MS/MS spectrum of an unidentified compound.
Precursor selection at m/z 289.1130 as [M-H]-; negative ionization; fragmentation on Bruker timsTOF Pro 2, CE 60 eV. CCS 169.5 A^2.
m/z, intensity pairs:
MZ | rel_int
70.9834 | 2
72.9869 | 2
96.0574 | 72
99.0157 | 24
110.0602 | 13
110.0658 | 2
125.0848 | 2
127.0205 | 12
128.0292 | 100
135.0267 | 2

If [M-H]- is correct, the neutral compound is 289.1130 + 1.0073 = 290.1203 Da.
Accurate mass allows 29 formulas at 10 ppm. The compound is C14H18N4OS (+0.5 ppm, 8 rings plus double bonds).
Peak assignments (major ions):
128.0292 C4H6N3S-, loss of C10H11NO
127.0205 C9H3O-, loss of C5H14N4S
99.0157 C4H5NS-, loss of C10H12N3O
96.0574 C4H6N3-, loss of C10H11NOS
Bond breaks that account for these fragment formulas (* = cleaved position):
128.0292 *Sc1nnc(CC)[nH]1
96.0574 *c1nnc(CC)[nH]1
We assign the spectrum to 2-[(5-ethyl-4H-1,2,4-triazol-3-yl)sulfanyl]-N-methyl-3-phenylpropanamide, formula C14H18N4OS, SMILES CCc1nnc(SC(Cc2ccccc2)C(=O)NC)[nH]1.
